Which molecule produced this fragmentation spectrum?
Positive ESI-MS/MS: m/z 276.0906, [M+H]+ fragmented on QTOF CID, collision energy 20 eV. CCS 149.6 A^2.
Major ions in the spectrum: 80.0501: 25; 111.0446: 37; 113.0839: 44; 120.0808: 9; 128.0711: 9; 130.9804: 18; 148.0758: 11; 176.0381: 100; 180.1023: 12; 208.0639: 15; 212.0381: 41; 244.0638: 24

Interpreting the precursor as [M+H]+ gives M = 276.0906 - 1.0073, i.e. 275.0833 Da.
Candidates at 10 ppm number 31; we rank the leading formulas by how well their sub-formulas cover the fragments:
C11H17NO5S +2.1 ppm, 100%
C13H14N3O2P +3.5 ppm, 95%
C12H10FN5O2 +5.3 ppm, 80%
C11H15ClFN3O2 -1.3 ppm, 77%
Checked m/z 130.9804 again - fits C4H3O3S+ under C11H17NO5S, nothing fits under C13H14N3O2P.
Chosen: C11H17NO5S. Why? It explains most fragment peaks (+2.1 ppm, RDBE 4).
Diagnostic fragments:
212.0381 C9H10NO3S+, loss of C2H8O2
176.0381 C6H10NO3S+, loss of C5H8O2
113.0839 C6H11NO+, loss of C5H7O4S
111.0446 C6H7O2+, loss of C5H11NO3S
80.0501 C5H6N+, loss of C6H12O5S
Interpreted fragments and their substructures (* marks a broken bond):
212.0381 *CC1CC(*)CN1S(=O)(=O)c1ccco1
All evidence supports C11H17NO5S with the connectivity COCC1CC(OC)CN1S(=O)(=O)c1ccco1.
